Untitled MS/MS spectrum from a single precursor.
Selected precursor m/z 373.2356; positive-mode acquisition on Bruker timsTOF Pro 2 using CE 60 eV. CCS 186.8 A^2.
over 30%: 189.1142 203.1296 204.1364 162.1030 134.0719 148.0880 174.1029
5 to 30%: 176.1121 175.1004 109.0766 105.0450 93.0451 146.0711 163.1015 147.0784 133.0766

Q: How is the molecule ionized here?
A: [M+H]+
Q: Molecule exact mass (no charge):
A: 372.2274
Q: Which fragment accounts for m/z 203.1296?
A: C11H15N4+
Q: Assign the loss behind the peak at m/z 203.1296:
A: C8H14N2O2
Q: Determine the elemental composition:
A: C19H28N6O2
Q: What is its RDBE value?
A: 9
Q: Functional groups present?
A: amide, tertiary amine, aniline nitrogen, pyrrolidine, pyrimidine
Q: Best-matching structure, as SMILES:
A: Cc1cc(CN(C)C(=O)c2nc(C)c(C)c(N3CCC(N(C)C)C3)n2)no1
